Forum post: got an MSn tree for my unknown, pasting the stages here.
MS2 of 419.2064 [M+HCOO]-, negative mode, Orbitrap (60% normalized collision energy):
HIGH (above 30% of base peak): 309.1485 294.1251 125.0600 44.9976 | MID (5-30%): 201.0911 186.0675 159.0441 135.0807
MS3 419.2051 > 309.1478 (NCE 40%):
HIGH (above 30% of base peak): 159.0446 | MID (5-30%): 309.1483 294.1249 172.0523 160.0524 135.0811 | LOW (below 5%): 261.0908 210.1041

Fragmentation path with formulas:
C23H31O7- -(C3H10O4)-> C20H21O3-
{"formula": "C22H30O5", "smiles": "CC1CC2C(C(O)CC3(C)C2CCC3(O)C(=O)CO)C2(C)C=CC(=O)C=C12", "name": "methylprednisolone"}
